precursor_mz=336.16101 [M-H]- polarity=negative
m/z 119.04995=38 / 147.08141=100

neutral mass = 337.1678
formula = C21H23NO3
rdbe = 11
groups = amide; phenol; methoxy; benzene ring
smiles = COc1cccc(C2(NC(=O)C3CCCc4c(O)cccc43)CC2)c1
instrument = Orbitrap ID-X
collision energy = NCE 45
